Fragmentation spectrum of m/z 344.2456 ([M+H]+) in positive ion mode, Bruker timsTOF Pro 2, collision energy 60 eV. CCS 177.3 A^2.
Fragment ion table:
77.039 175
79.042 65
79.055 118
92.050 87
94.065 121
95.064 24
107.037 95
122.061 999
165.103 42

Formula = C19H29N5O
Smiles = COc1cccc(CN(C)CC2CCCN(C)C2c2ccnn2C)n1
